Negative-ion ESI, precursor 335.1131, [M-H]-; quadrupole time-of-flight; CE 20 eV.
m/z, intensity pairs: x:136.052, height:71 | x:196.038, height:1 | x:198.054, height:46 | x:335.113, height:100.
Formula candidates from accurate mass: C16H15F3N4O (+1.7 ppm), C15H26Cl2N2S (+3.0 ppm), C13H22ClFN4OS (+5.0 ppm); 68 CHNOPSFCl formulas within 10 ppm
Determine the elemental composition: C16H15F3N4O
Product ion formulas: 198.054 C10H7F3N-; 136.052 C6H6N3O-
Give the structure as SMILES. Cc1n[nH]c(C)c1NC(=O)c1cc2cc(C(F)(F)F)ccc2n1C
What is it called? N-(3,5-dimethyl-1H-pyrazol-4-yl)-1-methyl-5-(trifluoromethyl)-1H-indole-2-carboxamide
